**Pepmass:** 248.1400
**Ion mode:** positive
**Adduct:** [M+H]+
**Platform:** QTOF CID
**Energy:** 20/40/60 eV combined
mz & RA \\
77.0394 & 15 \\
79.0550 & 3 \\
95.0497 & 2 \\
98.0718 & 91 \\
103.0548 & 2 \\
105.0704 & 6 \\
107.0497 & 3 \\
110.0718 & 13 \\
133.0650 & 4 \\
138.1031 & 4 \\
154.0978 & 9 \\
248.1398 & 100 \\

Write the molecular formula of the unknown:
C13H17N3O2
Structure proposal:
Cc1nc(C)n(CC(O)COc2ccccc2)n1
